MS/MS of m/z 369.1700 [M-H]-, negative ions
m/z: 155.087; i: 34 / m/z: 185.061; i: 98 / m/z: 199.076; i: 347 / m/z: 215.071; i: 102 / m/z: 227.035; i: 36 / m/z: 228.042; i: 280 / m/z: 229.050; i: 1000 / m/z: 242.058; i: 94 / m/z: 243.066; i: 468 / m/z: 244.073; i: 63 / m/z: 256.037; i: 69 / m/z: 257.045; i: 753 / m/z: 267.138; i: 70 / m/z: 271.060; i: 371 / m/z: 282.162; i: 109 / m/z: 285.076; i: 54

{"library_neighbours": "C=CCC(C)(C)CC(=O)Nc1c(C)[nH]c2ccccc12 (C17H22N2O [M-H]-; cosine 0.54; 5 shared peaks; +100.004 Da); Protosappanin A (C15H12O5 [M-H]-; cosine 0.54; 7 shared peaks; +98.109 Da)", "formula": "C22H26O5", "class": "Naphthofurans", "smiles": "COC1=C(C)C(=O)c2c(cc(O)c3c2OC(C)C3(C)CCC=C(C)C)C1=O", "name": "Furaquinocin C", "instrument": "Orbitrap ID-X", "collision_energy": "60% (normalized)"}
